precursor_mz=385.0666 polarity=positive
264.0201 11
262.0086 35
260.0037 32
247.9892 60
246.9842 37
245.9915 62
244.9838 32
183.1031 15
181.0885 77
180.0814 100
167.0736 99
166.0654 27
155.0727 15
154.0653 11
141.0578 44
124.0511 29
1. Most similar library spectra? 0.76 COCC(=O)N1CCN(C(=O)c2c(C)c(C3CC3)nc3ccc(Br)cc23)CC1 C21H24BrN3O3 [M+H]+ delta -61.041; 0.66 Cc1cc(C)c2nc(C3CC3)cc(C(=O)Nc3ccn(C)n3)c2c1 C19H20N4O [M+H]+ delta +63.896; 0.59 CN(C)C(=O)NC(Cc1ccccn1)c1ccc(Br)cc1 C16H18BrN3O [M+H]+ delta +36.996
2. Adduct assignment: [M+H]+
3. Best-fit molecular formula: C18H17BrN4O
4. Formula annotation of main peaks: 262.0086 C12H11BrN2+, 245.9915 C12H9BrN+, 244.9838 C12H8BrN+, 181.0885 C13H11N+, 180.0814 C13H10N+
5. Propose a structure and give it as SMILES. Cc1c(C2CC2)nc2ccc(Br)cc2c1C(=O)Nc1ccn(C)n1
6. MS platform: Bruker timsTOF Pro 2
7. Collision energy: 60 eV
8. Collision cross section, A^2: 188.0
